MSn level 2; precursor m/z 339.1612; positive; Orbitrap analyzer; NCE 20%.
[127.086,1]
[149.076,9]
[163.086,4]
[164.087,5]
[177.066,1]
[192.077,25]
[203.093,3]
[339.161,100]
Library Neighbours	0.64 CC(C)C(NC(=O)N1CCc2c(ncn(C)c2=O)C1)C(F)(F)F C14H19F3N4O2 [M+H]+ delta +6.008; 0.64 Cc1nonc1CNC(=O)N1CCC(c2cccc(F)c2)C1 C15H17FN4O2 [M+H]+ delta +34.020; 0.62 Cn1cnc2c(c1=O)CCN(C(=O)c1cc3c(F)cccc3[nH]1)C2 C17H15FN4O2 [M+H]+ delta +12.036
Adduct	[M+H]+
Neutral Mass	338.1543
Formula	C19H19FN4O
Smiles	NCc1ccc2nc(C(=O)N3CCCC3c3ccc(F)cc3)cn2c1
